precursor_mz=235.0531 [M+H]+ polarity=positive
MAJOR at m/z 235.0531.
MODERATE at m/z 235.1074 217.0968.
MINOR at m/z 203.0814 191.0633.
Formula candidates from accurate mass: C9H12FO4P (+0.4 ppm), C8H14ClF3S (+0.6 ppm), C11H10N2O2S (-2.0 ppm), C5H9F3N2O5 (-2.3 ppm); 14 CHNOPSFCl formulas within 5 ppm
Which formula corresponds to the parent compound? C11H10N2O2S
What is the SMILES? Cc1nc(Cc2ccccn2)sc1C(=O)O
Instrument: Orbitrap ID-X
Energy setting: 20% (normalized)
